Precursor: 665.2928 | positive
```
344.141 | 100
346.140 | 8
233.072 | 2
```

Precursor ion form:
[2M+Na]+
MolecularFormula:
C16H23N3O2S
Putative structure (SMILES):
O=C(NCC1CCC1)N1CCCN(C(=O)c2cccs2)CC1
Structure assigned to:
N-(cyclobutylmethyl)-4-(thiophene-2-carbonyl)-1,4-diazepane-1-carboxamide
MS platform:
Bruker timsTOF Pro 2
Collision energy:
stepped 20/40/60 eV
Collision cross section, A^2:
249.6
